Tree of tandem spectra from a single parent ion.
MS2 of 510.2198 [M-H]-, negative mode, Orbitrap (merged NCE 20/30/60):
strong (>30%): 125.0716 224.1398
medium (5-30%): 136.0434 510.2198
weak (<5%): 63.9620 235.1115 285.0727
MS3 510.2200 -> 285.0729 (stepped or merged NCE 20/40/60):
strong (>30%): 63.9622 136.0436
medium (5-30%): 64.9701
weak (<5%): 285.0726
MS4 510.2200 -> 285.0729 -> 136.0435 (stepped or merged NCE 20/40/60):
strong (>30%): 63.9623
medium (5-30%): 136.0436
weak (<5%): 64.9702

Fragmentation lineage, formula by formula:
C23H36N5O4S2- -(C11H19N3O2)-> C12H17N2O2S2- -(C8H7NS)-> C4H10NO2S-
formula: C23H37N5O4S2
class: Benzenoids / Benzene and substituted derivatives
smiles: c1ccccc1C1(CNS(=O)(=O)CCNCC)SC(NC(=O)C(C)(C)C)=NN1C(=O)C(C)(C)C
name: Litronesib
